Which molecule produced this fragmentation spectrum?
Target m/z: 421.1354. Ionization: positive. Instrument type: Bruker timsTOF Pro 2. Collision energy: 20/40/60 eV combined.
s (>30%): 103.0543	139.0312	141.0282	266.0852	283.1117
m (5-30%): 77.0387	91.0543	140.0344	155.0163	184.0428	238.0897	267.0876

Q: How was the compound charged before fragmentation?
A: [M+H]+
Q: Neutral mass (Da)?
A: 420.1274
Q: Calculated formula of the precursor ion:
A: C21H26ClN2O3S+
Q: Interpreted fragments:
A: 266.0852 C13H16NO3S+; 155.0163 C7H7O2S+; 139.0312 C8H8Cl+; 103.0543 C8H7+; 91.0543 C7H7+
Q: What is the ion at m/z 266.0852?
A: C13H16NO3S+
Q: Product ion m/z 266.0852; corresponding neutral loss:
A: C8H10ClN
Q: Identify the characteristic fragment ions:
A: 91.0543 = benzyl/tropylium; 77.0387 = phenyl
Q: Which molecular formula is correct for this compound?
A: C21H25ClN2O3S
Q: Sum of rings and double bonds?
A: 10
Q: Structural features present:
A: amide; sulfonamide; benzene ring; piperidine; aryl chloride
Q: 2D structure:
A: Cc1ccc(S(=O)(=O)N2CCC(C(=O)NC(C)c3ccc(Cl)cc3)CC2)cc1
